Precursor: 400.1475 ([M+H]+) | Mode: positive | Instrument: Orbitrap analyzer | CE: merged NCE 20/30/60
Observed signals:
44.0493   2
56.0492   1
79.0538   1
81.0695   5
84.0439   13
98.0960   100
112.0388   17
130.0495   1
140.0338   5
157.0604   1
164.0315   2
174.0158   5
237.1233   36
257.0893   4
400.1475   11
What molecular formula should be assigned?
C18H20F3N3O4
Output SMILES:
O=C(CN1C(=O)CCC1=O)N1CCC(COc2cccc(C(F)(F)F)n2)CC1
